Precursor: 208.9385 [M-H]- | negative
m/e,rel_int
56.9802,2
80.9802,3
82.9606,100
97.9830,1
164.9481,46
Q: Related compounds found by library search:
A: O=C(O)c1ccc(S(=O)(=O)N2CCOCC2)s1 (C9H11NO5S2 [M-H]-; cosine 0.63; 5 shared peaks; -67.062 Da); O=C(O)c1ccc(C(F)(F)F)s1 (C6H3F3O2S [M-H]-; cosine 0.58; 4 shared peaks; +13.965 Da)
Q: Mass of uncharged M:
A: 209.9457
Q: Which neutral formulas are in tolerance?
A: C5H3FO4S2 (+0.5 ppm), C4HF2N2O2PS (-3.2 ppm), C7H2Cl2F2O (+3.3 ppm), C5HClF2N2OS (-4.0 ppm), C6H2ClF2O2P (+4.2 ppm)
Q: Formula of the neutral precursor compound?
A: C5H3FO4S2
Q: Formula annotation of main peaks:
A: 164.9481 C4H2FO2S2-, 82.9606 FO2S-, 80.9802 C4HS-
Q: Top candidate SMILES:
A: O=C(O)c1cc(S(=O)(=O)F)cs1
Q: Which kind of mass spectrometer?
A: Orbitrap ID-X, MSn scans merged into one pseudo-MS2
Q: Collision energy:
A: NCE 15/20/40/60 merged
